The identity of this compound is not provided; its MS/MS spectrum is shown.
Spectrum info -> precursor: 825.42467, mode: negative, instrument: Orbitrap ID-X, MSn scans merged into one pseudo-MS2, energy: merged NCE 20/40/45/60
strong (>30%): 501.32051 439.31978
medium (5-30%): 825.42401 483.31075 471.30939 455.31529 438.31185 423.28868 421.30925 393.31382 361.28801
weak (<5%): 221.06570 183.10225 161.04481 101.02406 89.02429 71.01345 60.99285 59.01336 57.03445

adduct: [M-H]-
formula: C42H66O16
smiles: CC1(C)CCC2(C(=O)OC3OC(COC4OC(CO)C(O)C(O)C4O)C(O)C(O)C3O)CCC3(C)C(=CCC4C5(C)CCC(O)C(C)(C(=O)O)C5CCC43C)C2C1O
name: 6-O-Hexopyranosyl-1-O-(3,19,23-trihydroxy-23,28-dioxoolean-12-en-28-yl)hexopyranose
